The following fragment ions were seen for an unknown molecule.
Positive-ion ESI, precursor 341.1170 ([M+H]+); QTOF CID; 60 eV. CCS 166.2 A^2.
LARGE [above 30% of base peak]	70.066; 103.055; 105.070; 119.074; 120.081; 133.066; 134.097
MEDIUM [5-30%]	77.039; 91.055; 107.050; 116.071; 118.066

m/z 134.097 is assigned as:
C9H12N+
Name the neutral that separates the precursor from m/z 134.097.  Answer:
C6H9NO5S
Any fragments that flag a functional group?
91.055 = benzyl/tropylium; 77.039 = phenyl; 70.066 = pyrrolinium (proline/pyrrolidine immonium)
Elemental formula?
C15H20N2O5S
What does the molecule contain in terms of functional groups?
carboxylic acid, amide, sulfonamide, benzene ring, pyrrolidine
Output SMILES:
CNS(=O)(=O)c1ccc(CCC(=O)N2CCCC2C(=O)O)cc1
Which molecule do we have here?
1-{3-[4-(methylsulfamoyl)phenyl]propanoyl}pyrrolidine-2-carboxylic acid
